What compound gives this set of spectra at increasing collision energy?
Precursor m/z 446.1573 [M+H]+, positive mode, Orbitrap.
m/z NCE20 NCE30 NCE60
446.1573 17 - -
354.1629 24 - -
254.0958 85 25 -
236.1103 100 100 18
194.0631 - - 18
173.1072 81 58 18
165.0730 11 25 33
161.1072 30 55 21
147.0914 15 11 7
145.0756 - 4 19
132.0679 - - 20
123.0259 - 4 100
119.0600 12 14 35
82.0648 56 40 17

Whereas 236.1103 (C13H18NOS+) is the most intense fragment under gentle conditions, 123.0259 (C7H7S+) prevails under harsh ones.
FRAGMENTS: 354.1629 C20H24N3OS+; 254.0958 C11H16N3O2S+; 236.1103 C13H18NOS+; 194.0631 C10H12NOS+; 173.1072 C11H13N2+; 165.0730 C10H13S+; 161.1072 C10H13N2+; 147.0914 C9H11N2+
FORMULA: C22H27N3O3S2
SMILES: N1(C2CC2)c2ccccc2N(CCNC(=O)Cc2ccc(SC(C)C)cc2)S1(=O)=O
